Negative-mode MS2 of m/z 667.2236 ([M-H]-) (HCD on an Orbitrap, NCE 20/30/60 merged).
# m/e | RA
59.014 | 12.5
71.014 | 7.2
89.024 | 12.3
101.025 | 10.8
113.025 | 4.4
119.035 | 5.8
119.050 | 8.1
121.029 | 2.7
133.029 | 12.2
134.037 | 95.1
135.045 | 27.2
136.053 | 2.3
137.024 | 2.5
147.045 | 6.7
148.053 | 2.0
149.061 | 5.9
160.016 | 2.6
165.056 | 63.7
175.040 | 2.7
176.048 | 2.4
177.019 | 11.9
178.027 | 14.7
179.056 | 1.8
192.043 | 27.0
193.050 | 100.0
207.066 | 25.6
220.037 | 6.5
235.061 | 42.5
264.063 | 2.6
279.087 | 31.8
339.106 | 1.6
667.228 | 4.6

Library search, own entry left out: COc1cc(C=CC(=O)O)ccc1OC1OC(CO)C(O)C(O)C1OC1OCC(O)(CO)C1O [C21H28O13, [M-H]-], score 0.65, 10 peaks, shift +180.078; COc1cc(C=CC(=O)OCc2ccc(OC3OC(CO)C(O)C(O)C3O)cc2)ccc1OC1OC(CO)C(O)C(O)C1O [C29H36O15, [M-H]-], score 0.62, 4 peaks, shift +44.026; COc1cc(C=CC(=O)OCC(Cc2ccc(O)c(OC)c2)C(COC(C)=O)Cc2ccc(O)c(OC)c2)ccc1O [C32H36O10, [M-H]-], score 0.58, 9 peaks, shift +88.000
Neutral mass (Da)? 668.2316
Elemental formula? C31H40O16
Chemical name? Scropheanoside I
Resolved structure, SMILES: COc1ccc(C=CC(=O)OC2C(C)OC(OC3C=C(CO)C4C(OC5OC(CO)C(O)C(O)C5O)OC=CC34)C(O)C2O)cc1O
